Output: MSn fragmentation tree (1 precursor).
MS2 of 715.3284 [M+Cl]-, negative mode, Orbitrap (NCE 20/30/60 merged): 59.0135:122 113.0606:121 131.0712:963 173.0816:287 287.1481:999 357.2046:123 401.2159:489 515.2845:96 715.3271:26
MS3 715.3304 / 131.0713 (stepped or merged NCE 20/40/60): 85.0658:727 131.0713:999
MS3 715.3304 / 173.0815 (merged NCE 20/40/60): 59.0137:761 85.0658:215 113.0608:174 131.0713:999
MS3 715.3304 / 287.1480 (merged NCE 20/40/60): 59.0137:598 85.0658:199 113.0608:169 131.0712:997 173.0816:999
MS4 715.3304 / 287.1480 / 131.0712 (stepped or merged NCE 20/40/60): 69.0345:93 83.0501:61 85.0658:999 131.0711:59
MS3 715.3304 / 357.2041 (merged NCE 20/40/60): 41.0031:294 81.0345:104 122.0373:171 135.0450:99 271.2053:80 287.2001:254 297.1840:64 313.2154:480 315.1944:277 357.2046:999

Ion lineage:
C32H56ClO15-, minus C26H45ClO12 gives C6H11O3-
C32H56ClO15-, minus C24H43ClO11 gives C8H13O4-
C32H56ClO15-, minus C18H33ClO9 gives C14H23O6-, minus C8H12O3 gives C6H11O3-
{"formula": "C32H56O15", "class": "Peptidomimetics / Depsipeptides", "smiles": "CCC(C)C(OC(C)=O)C(=O)OC(C(=O)OC(C(=O)OC(C(=O)OCC(O)C(O)C(O)C(O)CO)C(C)CC)C(C)CC)C(C)CC"}
